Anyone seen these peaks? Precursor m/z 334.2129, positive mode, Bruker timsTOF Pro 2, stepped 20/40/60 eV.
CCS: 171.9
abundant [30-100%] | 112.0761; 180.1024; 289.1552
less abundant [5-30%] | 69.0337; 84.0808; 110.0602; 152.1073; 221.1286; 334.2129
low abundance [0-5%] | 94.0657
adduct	[M+H]+
formula	C18H27N3O3
groups	amide; tertiary amine; piperidine; furan
smiles	CN(C)C(CNC(=O)C1CCN(C(=O)C2CC2)CC1)c1ccco1
